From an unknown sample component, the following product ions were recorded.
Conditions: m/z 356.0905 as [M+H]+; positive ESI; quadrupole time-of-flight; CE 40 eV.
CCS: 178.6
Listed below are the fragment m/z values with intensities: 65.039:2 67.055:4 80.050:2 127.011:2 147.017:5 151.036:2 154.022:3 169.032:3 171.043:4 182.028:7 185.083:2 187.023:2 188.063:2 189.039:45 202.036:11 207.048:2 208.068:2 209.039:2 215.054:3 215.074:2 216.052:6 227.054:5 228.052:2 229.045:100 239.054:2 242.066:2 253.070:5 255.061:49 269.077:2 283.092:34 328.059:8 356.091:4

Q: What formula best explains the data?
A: C13H12F3N7S
Q: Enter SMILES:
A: Cn1c(Sc2cc(C(F)(F)F)nc3ncnn23)nnc1C1CCC1
